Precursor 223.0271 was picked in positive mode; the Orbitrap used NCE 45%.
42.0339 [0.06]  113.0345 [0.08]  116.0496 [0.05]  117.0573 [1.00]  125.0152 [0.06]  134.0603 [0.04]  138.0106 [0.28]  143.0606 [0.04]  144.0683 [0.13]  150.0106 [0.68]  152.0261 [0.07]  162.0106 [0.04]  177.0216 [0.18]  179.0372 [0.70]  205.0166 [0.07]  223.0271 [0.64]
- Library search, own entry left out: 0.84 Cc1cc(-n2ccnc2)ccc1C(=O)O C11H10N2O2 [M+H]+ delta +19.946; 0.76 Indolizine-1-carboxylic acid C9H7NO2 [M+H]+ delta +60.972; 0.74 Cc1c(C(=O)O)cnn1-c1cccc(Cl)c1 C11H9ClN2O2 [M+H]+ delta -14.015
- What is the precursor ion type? [M+H]+
- What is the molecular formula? C10H7ClN2O2
- What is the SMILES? c1cccc(-n2cncc2C(=O)O)c1Cl
- Record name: 1-(2-Chlorophenyl)-1H-imidazole-5-carboxylic acid
